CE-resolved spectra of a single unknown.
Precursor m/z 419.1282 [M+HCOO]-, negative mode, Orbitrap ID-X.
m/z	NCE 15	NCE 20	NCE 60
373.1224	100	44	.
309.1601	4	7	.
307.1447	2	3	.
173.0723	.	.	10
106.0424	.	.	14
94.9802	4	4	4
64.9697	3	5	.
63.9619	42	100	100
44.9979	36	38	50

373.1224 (C19H21N2O4S-) is most intense at low collision energy but is overtaken by 63.9619 (O2S-) at high collision energy.
fragments	373.1224 C19H21N2O4S-, 173.0723 C10H9N2O-, 106.0424 C7H6O-, 63.9619 O2S-
formula	C19H22N2O4S
smiles	CCOc1ccc(CC(=O)Nc2ccc(N3CCCS3(=O)=O)cc2)cc1
